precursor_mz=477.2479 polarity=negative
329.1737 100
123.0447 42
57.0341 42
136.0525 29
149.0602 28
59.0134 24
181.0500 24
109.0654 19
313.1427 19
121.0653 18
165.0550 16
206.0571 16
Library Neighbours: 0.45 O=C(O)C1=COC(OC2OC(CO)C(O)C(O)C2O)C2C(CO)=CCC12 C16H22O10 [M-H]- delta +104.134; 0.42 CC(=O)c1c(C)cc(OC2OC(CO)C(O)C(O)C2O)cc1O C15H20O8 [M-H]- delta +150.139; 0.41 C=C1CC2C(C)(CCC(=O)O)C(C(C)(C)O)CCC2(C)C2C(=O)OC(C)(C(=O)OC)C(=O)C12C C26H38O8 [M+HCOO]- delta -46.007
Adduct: [M-H]-
Neutral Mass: 478.2567
Candidate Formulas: C15H40ClFN10S2 (+0.1 ppm), C20H39N4O7P (-1.0 ppm), C14H36ClFN10O5 (+1.9 ppm), C26H38O8 (-3.1 ppm), C18H38F4N6S2 (+3.4 ppm); 84 CHNOPSFCl formulas within 5 ppm
Formula: C26H38O8
Diagnostic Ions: 59.0134 = acetate or sugar cross-ring ion
Rdbe: 8
Smiles: C=C1CC2C(C)(CCC(=O)O)C(C(C)(C)O)CCC2(C)C2(C(=O)OC)C(=O)C(C)(O)C(=O)C12C
Instrument: Orbitrap ID-X
Collision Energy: NCE 60
